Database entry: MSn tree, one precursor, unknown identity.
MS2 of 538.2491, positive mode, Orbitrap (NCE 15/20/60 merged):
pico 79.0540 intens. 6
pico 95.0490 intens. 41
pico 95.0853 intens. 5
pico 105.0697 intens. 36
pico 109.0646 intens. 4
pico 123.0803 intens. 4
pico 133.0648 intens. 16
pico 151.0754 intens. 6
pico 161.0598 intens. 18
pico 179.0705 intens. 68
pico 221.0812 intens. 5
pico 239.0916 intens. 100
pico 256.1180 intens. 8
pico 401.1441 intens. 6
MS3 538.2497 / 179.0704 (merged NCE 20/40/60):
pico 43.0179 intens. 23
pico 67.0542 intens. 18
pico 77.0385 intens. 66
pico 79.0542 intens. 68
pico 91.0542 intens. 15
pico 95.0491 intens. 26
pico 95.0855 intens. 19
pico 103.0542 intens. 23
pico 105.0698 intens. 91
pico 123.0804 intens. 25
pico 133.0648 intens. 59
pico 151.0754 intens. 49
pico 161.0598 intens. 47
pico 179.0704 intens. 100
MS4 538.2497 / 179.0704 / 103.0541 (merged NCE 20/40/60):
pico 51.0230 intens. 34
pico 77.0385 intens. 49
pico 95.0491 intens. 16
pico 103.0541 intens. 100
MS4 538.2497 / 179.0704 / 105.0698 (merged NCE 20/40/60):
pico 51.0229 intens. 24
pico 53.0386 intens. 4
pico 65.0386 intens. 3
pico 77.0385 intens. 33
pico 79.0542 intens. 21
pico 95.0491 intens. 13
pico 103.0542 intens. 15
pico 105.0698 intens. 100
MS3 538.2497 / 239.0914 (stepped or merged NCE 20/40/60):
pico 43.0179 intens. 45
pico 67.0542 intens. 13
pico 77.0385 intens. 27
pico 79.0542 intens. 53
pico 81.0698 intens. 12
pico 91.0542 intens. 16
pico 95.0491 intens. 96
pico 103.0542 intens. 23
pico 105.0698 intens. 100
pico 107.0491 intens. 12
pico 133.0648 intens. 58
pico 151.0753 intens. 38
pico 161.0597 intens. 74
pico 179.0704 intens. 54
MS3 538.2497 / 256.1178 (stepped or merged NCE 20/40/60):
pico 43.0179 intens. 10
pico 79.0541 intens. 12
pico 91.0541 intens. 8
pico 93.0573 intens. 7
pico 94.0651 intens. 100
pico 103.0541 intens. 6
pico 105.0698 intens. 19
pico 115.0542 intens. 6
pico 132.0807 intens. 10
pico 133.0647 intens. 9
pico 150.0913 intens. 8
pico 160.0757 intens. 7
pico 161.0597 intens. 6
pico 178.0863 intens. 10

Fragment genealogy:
C23H40NO13+, minus C13H29NO10 gives C10H11O3+, minus C2H4O3 gives C8H7+
C23H40NO13+, minus C13H29NO10 gives C10H11O3+, minus C2H2O3 gives C8H9+
C23H40NO13+, minus C11H25NO8 gives C12H15O5+
{"adduct": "[M+NH4]+", "formula": "C23H36O13", "class": "Terpene glycosides", "smiles": "CC(=O)OCC1(O)C(O)CC2C(COC3OC(CO)C(O)C(O)C3O)=COC(OC(=O)CC(C)C)C21"}
